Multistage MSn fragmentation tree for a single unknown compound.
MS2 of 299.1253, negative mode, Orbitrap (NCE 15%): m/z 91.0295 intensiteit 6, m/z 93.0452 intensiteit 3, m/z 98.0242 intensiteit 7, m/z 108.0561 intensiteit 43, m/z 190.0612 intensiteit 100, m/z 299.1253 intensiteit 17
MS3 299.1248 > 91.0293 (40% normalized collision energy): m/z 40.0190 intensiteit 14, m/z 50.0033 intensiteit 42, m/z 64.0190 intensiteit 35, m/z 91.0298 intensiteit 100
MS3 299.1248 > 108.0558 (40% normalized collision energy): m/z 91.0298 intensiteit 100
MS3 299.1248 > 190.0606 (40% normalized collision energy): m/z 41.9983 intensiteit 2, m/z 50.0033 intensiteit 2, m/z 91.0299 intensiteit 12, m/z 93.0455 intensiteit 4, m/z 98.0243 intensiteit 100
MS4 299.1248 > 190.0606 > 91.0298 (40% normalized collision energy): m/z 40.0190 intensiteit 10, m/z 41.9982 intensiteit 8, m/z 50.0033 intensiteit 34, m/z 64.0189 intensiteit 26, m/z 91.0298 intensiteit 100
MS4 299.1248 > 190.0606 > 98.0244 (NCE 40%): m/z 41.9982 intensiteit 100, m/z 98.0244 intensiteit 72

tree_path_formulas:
C14H15N6O2- -(C9H12N4O2)-> C5H3N2-
C14H15N6O2- -(C9H9N3O2)-> C5H6N3-
Adduct: [M-H]-
Formula: C14H16N6O2
Smiles: O=C(CCC(=O)NN=Cc1ccc[nH]1)NN=Cc1ccc[nH]1
